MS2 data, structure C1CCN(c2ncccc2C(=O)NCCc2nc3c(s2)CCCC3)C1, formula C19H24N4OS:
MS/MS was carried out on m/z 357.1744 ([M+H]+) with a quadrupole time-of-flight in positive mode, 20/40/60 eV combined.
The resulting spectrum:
abundant (30-100%) | 157.077,175.087,357.175
less abundant (5-30%) | 130.066,156.069,166.069
low abundance (0-5%) | 128.050,131.063,147.056,192.114
CCS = 189.4
